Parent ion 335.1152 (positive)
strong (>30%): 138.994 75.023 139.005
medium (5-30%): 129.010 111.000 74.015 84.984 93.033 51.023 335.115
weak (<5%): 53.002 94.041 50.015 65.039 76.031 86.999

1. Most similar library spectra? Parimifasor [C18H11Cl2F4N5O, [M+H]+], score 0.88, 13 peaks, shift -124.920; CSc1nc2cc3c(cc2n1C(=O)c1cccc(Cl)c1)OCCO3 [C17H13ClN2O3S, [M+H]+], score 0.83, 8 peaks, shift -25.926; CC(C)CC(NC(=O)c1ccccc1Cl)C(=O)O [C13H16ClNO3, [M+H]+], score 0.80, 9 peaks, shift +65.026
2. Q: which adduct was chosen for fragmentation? [M+H]+
3. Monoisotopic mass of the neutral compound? 334.1084
4. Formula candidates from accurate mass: C17H19ClN2O3 (-1.5 ppm), C8H21ClFN6O3P (-1.8 ppm), C11H14N10OS (+1.9 ppm), C9H16FN8O3P (+3.7 ppm); 38 CHNOPSFCl formulas within 5 ppm
5. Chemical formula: C17H19ClN2O3
6. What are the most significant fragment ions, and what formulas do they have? 139.005 C6H4ClN2+, 138.994 C7H4ClO+, 75.023 C6H3+
7. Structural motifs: amide, imide, benzene ring, aryl chloride
8. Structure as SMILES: O=C1C2CCC(C)(C(=O)N1NC(=O)c1ccccc1Cl)C2(C)C
9. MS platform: Orbitrap ID-X, MSn scans merged into one pseudo-MS2
10. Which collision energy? stepped or merged NCE 20/30/40/60
